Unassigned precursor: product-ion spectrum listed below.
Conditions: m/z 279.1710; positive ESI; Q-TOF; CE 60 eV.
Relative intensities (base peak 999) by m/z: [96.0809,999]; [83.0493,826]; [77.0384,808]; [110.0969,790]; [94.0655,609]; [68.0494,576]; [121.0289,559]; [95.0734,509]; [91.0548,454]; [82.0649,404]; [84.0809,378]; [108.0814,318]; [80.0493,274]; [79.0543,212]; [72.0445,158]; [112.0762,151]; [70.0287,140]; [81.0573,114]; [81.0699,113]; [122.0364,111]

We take [M+H]+, so the intact neutral weighs 279.1710 - 1.0073 = 278.1637 Da.
Mass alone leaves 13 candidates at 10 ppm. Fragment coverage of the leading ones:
C8H22N8OS 0.0 ppm, 84%
C15H22N2O3 +2.4 ppm, 100%
C9H23N6O2P +6.2 ppm, 79%
C8H19FN8O2 +8.0 ppm, 79%
C15H22N2O3 (+2.4 ppm, RDBE 6) gives the best fit to the product ions.
Annotated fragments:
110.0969 C7H12N+, loss of C8H11NO3
96.0809 C6H10N+, loss of C9H13NO3
94.0655 C6H8N+, loss of C9H15NO3
83.0493 C5H7O+, loss of C10H16N2O2
77.0384 C6H5+, loss of C9H18N2O3; phenyl
Annotation: COc1ccccc1OCCN1CC(C)C(C(N)=O)C1, C15H22N2O3
